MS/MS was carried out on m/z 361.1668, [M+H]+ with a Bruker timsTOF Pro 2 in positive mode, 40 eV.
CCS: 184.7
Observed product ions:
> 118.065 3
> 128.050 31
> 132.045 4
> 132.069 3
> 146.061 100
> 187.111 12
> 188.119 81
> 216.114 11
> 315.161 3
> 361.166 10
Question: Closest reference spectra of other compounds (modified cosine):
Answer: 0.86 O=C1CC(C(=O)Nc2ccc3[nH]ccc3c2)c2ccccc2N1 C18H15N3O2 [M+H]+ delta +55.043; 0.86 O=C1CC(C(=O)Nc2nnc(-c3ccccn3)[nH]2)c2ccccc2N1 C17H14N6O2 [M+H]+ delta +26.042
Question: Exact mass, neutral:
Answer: 360.1586
Question: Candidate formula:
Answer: C21H20N4O2
Question: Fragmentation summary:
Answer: 216.114 C12H14N3O+, 188.119 C11H14N3+, 146.061 C9H8NO+, 132.045 C8H6NO+, 128.050 C9H6N+
Question: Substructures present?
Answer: amide; lactam; benzene ring; pyrazole
Question: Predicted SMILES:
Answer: Cc1cc(C)n(-c2cccc(NC(=O)C3CC(=O)Nc4ccccc43)c2)n1
